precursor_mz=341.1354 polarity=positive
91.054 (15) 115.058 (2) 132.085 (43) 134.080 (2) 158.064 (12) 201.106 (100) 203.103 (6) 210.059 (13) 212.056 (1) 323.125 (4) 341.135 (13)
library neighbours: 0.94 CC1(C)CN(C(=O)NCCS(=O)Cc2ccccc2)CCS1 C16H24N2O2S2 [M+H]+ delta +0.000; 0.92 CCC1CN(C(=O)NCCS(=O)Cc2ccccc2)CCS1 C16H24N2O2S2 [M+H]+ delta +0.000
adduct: [M+H]+
formula: C16H24N2O2S2
smiles: CC1CN(C(=O)NCCS(=O)Cc2ccccc2)CC(C)S1
instrument: Bruker timsTOF Pro 2
collision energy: 20 eV
ccs: 180.3
